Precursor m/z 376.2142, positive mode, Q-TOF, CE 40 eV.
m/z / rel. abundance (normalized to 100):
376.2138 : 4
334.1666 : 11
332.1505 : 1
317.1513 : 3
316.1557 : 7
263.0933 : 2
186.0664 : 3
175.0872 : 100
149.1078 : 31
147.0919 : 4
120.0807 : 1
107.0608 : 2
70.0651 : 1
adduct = [M+H]+
neutral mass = 375.2059
precursor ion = C22H26N5O+
fragments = 334.1666 C19H20N5O+; 175.0872 C10H11N2O+; 149.1078 C9H13N2+
neutral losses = C3H6 (propene) to 334.1666
formula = C22H25N5O
rdbe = 13
groups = amide, aniline nitrogen, benzene ring, pyridine, pyrrolidine, pyrazole
smiles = CC(C)n1nc(-c2ccccc2)cc1NC(=O)c1ccc(N2CCCC2)nc1
